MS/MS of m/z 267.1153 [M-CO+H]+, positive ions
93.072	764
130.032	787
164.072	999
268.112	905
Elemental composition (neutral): C14H18N2O3S
Fragment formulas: 164.072 C9H10NO2+
Canonical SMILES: C1(C(=O)O)CC1C(=O)N1CCC(c2nc(C)cs2)CC1
Known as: 2-[4-(4-methyl-1,3-thiazol-2-yl)piperidine-1-carbonyl]cyclopropane-1-carboxylic acid
Instrument: Bruker timsTOF Pro 2
CE: 20 eV
Collision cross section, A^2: 161.6
